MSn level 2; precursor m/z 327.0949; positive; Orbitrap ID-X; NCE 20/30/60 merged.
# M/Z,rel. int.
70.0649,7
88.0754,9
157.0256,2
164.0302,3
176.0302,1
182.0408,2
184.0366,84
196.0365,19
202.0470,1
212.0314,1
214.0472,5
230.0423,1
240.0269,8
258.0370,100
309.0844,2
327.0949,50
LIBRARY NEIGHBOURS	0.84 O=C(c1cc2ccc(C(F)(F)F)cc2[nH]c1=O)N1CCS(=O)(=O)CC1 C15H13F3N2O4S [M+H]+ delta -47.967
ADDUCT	[M+H]+
NEUTRAL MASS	326.0878
CANDIDATE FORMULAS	C15H13F3N2O3 (-0.6 ppm), C13H24ClO3PS (+1.2 ppm), C19H16FO2P (+1.3 ppm), C11H17F6O2P (+1.8 ppm), C12H20ClFN2O3S (+2.8 ppm); 43 CHNOPSFCl formulas within 5 ppm
FORMULA	C15H13F3N2O3
FRAGMENTS	240.0269 C11H5F3NO2+; 214.0472 C10H7F3NO+; 196.0365 C10H5F3N+; 184.0366 C9H5F3N+; 88.0754 C4H10NO+; 70.0649 C4H8N+
SMILES	CC1(O)CN(C(=O)c2cc3ccc(C(F)(F)F)cc3[nH]c2=O)C1
